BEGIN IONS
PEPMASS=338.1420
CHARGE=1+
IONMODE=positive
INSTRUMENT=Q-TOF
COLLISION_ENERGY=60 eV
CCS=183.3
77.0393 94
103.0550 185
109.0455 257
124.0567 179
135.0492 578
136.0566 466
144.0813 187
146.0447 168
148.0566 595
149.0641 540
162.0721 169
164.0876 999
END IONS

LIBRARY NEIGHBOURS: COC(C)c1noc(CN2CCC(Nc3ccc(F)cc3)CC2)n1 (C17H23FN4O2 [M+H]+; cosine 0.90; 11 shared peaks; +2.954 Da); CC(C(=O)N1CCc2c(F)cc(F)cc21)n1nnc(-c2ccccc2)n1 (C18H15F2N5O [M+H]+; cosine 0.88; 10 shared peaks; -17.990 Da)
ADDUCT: [M+H]+
CANDIDATE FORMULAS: C7H19ClF3N9O (-1.8 ppm), C18H16FN5O (+2.5 ppm), C9H23Cl2F2N7 (-3.8 ppm), C17H20FNO5 (+6.4 ppm), C12H21ClFN5O3 (+9.0 ppm); 51 CHNOPSFCl formulas within 10 ppm
FORMULA: C18H16FN5O
FRAGMENTS: 164.0876 C10H11FN+; 148.0566 C9H7FN+; 135.0492 C8H6FN+
SMILES: CC(C(=O)N1CCc2ccc(F)cc21)n1nnc(-c2ccccc2)n1
